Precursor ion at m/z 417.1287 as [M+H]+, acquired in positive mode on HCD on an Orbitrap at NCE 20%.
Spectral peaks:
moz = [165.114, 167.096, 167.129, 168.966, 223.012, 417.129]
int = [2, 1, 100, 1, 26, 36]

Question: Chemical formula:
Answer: C20H25BrN4O
Question: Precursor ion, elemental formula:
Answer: C20H26BrN4O+
Question: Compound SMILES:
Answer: Cn1cnnc1C1CCN(C(=O)C2(c3cccc(Br)c3)CCCC2)CC1
